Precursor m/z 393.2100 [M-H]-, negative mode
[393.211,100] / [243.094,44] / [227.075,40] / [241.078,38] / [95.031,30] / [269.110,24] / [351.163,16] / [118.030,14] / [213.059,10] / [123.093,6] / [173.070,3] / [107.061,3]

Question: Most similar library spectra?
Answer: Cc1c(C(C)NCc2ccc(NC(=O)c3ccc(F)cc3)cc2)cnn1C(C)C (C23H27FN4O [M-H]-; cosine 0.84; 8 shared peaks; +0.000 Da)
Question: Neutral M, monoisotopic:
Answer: 394.2169
Question: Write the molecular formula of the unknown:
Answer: C23H27FN4O
Question: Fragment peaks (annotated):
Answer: 243.094 C14H12FN2O-, 241.078 C14H10FN2O-, 95.031 C6H4F-
Question: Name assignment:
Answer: 4-fluoro-N-{3-[({1-[5-methyl-1-(propan-2-yl)-1H-pyrazol-4-yl]ethyl}amino)methyl]phenyl}benzamide
Question: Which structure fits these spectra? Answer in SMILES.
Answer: Cc1c(C(C)NCc2cccc(NC(=O)c3ccc(F)cc3)c2)cnn1C(C)C
Question: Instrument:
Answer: Bruker timsTOF Pro 2
Question: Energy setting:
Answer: 40 eV
Question: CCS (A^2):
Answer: 197.8
